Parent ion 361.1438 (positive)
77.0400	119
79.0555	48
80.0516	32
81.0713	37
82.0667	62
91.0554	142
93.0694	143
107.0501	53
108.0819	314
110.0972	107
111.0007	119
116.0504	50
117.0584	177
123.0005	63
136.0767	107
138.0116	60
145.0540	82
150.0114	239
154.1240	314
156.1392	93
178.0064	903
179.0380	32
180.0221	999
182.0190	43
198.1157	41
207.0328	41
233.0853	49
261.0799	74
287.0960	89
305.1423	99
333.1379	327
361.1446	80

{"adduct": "[M+H]+", "neutral_mass": "360.1353", "formula": "C18H21ClN4O2", "rdbe": "10", "smiles": "CCOC1CC2(CCN(C(=O)c3cn(-c4cccc(Cl)c4)nn3)C2)C1", "name": "6-[1-(3-chlorophenyl)-1H-1,2,3-triazole-4-carbonyl]-2-ethoxy-6-azaspiro[3.4]octane", "instrument": "Bruker timsTOF Pro 2", "collision_energy": "stepped 20/40/60 eV", "ccs": "193.8"}
